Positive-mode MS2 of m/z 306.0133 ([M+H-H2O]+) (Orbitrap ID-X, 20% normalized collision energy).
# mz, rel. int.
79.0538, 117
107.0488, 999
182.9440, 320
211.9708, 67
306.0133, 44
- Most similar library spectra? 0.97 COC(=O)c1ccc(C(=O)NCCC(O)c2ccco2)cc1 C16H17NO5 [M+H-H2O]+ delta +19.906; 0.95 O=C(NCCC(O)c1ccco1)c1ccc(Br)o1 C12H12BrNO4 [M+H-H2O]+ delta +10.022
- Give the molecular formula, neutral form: C14H14BrNO3
- Main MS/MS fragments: 182.9440 C7H4BrO+, 107.0488 C7H7O+, 79.0538 C6H7+
- What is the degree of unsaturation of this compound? 8
- Which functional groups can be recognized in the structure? amide; alcohol; benzene ring; furan; aryl bromide
- Which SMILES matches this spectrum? O=C(NCCC(O)c1ccoc1)c1cccc(Br)c1
